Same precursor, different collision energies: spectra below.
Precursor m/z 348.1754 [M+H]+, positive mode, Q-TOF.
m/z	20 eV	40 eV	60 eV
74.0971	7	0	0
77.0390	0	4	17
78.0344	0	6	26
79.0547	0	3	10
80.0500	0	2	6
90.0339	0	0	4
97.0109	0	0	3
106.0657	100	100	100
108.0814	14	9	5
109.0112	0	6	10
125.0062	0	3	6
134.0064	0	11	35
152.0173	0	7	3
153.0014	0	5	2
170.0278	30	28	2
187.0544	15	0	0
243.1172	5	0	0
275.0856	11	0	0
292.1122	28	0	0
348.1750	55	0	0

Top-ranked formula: C18H25N3O2S
Best-matching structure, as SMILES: CC(NCc1ccccc1S(=O)(=O)NC(C)(C)C)c1cccnc1
